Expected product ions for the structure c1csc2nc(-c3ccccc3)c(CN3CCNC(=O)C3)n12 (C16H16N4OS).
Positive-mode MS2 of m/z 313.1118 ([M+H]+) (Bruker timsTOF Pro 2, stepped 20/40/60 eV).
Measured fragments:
85.0770:11 113.0716:15 173.0303:2 174.0379:4 186.0384:8 201.0491:61 213.0491:31 313.1130:100
CCS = 173.7
